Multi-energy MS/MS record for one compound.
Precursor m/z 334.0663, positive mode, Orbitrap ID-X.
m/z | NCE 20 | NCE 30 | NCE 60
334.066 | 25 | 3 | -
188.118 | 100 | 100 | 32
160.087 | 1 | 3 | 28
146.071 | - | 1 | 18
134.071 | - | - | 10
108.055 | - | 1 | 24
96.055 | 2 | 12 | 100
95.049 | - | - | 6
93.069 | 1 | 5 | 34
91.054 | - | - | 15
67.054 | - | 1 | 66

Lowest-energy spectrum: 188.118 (C11H14N3+) on top. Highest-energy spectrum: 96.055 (C4H6N3+) on top.
1. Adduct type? [M+H]+
2. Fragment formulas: 188.118 C11H14N3+; 160.087 C9H10N3+; 146.071 C8H8N3+; 134.071 C7H8N3+; 108.055 C5H6N3+; 96.055 C4H6N3+; 93.069 C7H9+; 91.054 C7H7+
3. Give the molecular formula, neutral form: C14H16BrN5
4. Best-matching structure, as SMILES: Brc1cnn(C2CC3CCC(C2)N3c2ncccn2)c1
